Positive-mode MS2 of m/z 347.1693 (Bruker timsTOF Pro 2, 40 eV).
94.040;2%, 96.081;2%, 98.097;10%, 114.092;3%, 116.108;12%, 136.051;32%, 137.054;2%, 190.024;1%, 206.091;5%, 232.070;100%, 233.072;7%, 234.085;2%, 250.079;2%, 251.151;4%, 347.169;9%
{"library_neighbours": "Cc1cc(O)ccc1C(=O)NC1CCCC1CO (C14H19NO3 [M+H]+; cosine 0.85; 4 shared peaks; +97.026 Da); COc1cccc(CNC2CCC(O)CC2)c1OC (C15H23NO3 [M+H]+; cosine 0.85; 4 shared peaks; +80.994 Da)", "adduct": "[M+H]+", "neutral_mass": "346.1617", "formula": "C15H21F3N4O2", "fragments": "232.070 C9H9F3N3O+; 206.091 C8H11F3N3+; 136.051 C6H6N3O+; 116.108 C6H14NO+; 98.097 C6H12N+", "smiles": "CC1CC(C(F)(F)F)n2ncc(C(=O)N(C)C3CCCC3O)c2N1"}
